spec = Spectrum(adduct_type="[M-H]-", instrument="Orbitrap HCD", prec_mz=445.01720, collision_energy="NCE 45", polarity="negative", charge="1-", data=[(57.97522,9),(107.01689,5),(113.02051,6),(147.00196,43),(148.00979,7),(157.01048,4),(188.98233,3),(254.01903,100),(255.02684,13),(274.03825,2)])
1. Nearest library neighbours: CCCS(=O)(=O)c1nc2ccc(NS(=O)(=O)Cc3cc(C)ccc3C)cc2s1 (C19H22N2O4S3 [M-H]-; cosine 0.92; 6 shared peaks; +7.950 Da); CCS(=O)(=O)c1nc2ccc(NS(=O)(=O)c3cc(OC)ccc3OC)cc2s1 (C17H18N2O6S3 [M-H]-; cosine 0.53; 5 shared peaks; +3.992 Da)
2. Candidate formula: C17H16F2N2O4S3
3. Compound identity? 1-(3,5-DIFLUOROPHENYL)-N-[2-(PROPANE-1-SULFONYL)-1,3-BENZOTHIAZOL-6-YL]METHANESULFONAMIDE
4. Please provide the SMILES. c1cc(NS(=O)(=O)Cc2cc(F)cc(F)c2)cc2sc(S(=O)(=O)CCC)nc12
